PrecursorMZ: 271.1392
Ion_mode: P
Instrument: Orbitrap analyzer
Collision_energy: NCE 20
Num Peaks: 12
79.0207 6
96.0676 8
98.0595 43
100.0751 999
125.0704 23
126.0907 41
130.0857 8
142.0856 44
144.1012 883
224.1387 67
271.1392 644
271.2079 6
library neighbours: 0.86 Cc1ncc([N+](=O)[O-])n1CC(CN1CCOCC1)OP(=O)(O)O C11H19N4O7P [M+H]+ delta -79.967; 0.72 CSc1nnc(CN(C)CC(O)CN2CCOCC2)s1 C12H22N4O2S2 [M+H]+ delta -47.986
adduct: [M+H]+
formula: C11H18N4O4
fragments: 224.1387 C11H18N3O2+; 144.1012 C7H14NO2+; 142.0856 C7H12NO2+; 126.0907 C7H12NO+; 100.0751 C5H10NO+; 98.0595 C5H8NO+
diagnostic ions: 100.0751 = methylene-morpholinium
rdbe: 5
class: Organoheterocyclic compounds > Azoles > Imidazoles
smiles: Cc1ncc([N+](=O)[O-])n1CC(O)CN1CCOCC1
name: Morinidazole (R enantiomer)
